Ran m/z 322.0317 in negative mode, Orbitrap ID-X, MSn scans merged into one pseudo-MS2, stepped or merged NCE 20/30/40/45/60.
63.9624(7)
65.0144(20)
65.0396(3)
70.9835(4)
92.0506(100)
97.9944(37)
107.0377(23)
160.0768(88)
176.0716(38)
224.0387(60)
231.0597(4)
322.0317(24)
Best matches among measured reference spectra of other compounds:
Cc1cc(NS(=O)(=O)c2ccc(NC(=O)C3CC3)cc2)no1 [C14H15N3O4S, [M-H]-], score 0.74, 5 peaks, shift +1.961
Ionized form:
[M-H]-
Provide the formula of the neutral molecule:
C13H13N3O3S2
Main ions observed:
224.0387 C10H10NO3S-, 160.0768 C10H10NO-, 97.9944 C3H2N2S-, 92.0506 C6H6N-, 63.9624 O2S-
Double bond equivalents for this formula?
9
What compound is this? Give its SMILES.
O=C(Nc1ccc(S(=O)(=O)Nc2nccs2)cc1)C1CC1
